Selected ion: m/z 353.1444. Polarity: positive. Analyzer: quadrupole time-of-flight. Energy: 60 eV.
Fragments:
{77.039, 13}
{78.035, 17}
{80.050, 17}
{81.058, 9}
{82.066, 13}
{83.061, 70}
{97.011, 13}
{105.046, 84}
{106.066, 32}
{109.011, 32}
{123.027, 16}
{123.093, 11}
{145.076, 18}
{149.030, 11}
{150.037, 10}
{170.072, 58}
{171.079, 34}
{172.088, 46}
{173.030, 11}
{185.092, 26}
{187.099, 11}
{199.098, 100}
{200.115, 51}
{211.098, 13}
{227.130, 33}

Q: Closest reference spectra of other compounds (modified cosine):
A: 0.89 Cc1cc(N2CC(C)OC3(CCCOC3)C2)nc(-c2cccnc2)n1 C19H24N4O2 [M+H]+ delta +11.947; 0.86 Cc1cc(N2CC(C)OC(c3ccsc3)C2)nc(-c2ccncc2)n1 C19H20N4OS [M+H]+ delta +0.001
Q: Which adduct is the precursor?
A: [M+H]+
Q: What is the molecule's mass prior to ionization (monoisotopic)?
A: 352.1358
Q: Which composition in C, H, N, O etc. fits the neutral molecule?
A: C19H20N4OS
Q: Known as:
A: 2-methyl-4-[6-methyl-2-(pyridin-3-yl)pyrimidin-4-yl]-6-(thiophen-3-yl)morpholine
Q: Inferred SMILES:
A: Cc1cc(N2CC(C)OC(c3ccsc3)C2)nc(-c2cccnc2)n1
